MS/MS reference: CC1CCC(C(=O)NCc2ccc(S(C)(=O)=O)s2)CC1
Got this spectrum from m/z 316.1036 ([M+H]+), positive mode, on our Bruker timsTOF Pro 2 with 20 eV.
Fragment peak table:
97.1018 90 C7H13+
112.0223 7 C5H6NS+
113.0064 27
125.0970 57 C8H13O+
126.1288 14 C8H16N+
154.1236 4 C9H16NO+
162.9889 2 C5H7O2S2+
174.9890 100 C6H7O2S2+
316.1042 58 C14H22NO3S2+
Collision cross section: 182.0
